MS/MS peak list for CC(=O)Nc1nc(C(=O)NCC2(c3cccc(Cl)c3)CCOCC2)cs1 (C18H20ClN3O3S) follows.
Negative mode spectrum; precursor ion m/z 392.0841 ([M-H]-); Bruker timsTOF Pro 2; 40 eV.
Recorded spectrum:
83.0244	12
107.0250	29
141.0130	100	C5H5N2OS-
155.0156	21
182.0028	12	C6H4N3O2S-
197.0270	40
350.0729	22	C16H17ClN3O2S-
392.0831	54	C18H19ClN3O3S-
